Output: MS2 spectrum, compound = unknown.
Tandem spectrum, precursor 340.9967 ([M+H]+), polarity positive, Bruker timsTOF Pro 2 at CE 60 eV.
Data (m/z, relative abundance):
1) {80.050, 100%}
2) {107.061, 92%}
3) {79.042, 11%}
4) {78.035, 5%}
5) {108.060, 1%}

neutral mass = 339.9881
precursor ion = C13H14BrN2O2S+
fragments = 107.061 C6H7N2+; 80.050 C5H6N+; 79.042 C5H5N+; 78.035 C5H4N+
formula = C13H13BrN2O2S
groups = sulfonamide, benzene ring, pyridine, aryl bromide
smiles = c1cc(Br)cc(C)c1S(=O)(=O)NCc1ccncc1
